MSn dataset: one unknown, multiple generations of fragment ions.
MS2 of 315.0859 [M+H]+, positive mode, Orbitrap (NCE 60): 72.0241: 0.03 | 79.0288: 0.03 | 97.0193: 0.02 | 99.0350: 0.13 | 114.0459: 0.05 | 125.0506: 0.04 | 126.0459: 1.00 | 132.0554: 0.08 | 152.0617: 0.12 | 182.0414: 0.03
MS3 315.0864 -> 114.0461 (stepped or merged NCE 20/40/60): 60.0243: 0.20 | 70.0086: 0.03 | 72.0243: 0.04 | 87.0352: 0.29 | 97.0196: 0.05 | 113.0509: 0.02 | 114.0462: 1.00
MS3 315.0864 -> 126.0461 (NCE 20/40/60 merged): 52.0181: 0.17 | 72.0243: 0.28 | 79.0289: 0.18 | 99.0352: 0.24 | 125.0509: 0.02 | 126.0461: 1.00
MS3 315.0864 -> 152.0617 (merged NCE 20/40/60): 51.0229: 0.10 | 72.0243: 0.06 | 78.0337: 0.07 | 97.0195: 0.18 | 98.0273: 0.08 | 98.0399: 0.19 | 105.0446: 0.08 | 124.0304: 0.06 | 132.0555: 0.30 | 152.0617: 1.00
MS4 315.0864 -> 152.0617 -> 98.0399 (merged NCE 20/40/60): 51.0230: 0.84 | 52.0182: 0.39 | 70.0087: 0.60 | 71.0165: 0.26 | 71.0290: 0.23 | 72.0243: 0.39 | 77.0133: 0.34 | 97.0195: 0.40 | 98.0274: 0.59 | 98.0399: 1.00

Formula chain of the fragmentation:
C13H11F4N4O+ -(C9H6F3NO)-> C4H5FN3+
C13H11F4N4O+ -(C8H6F3NO)-> C5H5FN3+
C13H11F4N4O+ -(C6H4F3NO)-> C7H7FN3+ -(C2H2N2)-> C5H5FN+
1. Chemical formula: C13H10F4N4O
2. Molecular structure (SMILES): Fc1cncnc1N1CC(Oc2ccnc(C(F)(F)F)c2)C1
